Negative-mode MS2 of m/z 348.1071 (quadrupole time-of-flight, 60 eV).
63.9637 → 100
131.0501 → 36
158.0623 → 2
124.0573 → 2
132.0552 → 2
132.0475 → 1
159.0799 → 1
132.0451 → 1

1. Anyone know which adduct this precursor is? [M-H]-
2. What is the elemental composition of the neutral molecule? C18H20FNO3S
3. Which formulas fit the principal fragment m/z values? 131.0501 C9H7O-, 63.9637 O2S-
4. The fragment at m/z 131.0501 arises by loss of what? C9H12FNO2S
5. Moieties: amide; sulfone; benzene ring; aryl fluoride
6. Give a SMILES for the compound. Cc1cccc(CS(=O)(=O)CCC(=O)Nc2cc(C)ccc2F)c1
